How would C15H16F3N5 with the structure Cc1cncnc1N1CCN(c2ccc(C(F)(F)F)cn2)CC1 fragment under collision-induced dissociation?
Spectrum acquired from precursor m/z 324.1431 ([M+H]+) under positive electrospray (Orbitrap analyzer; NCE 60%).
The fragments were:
dominant (>30%): 136.0869 [C7H10N3+] 215.0792 [C10H10F3N2+] | intermediate (5-30%): 109.0759 164.0318 189.0635 [C8H8F3N2+] 200.0557 [C9H7F3N2+] | minor (<5%): 44.0495 [C2H6N+] 81.0333 82.0650 92.0493 119.0602 [C7H7N2+] 162.1025 [C9H12N3+] 163.0978 [C8H11N4+] 169.0573 [C8H7F2N2+] 187.0479 [C8H6F3N2+] 235.0794
